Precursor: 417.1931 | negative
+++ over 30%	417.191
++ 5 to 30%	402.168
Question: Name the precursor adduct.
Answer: [M-H]-
Question: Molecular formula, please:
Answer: C24H26N4O3
Question: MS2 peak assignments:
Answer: 402.168 C23H22N4O3-
Question: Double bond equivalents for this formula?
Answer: 14
Question: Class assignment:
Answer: Organoheterocyclic compounds > Azoles > Pyrazoles
Question: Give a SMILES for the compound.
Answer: COc1ccc(-c2n[nH]c(C)c2CC(=O)NCCc2c[nH]c3ccc(OC)cc23)cc1
Question: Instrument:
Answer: Orbitrap ID-X
Question: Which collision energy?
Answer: NCE 20%
